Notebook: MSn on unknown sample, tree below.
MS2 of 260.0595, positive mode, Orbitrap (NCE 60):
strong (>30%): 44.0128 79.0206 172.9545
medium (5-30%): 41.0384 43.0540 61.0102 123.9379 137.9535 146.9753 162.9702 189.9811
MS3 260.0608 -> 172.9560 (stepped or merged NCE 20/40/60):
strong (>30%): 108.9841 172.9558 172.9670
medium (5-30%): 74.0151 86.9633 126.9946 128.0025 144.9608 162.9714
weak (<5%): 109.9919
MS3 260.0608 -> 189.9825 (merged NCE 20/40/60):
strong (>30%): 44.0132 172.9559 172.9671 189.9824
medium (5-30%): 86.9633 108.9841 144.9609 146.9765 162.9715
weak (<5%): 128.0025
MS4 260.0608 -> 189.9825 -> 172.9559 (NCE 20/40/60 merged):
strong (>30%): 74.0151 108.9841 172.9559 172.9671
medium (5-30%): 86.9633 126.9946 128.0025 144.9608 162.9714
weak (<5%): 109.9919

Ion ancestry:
C12H16Cl2NO+ -(C5H13N)-> C7H3Cl2O+
C12H16Cl2NO+ -(C5H10)-> C7H6Cl2NO+ -(H3N)-> C7H3Cl2O+
Which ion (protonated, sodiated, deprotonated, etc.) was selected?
[M+H]+
Top-ranked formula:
C12H15Cl2NO
Can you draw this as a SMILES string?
CCCC(C)NC(=O)c1ccc(Cl)c(Cl)c1
